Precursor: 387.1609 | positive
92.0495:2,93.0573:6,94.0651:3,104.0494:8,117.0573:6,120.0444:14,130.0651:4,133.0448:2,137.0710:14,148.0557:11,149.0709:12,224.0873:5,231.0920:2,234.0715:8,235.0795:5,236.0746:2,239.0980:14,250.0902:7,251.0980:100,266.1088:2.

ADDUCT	[M+H]+
FORMULA	C23H19FN4O
SMILES	O=C(Cc1cccnc1)NCc1cn(-c2ccccc2)nc1-c1ccc(F)cc1
INSTRUMENT	Orbitrap ID-X
COLLISION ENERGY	NCE 45%
